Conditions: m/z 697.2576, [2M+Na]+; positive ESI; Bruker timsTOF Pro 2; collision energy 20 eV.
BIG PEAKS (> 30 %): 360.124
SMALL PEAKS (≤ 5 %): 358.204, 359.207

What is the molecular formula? C18H16FN5O
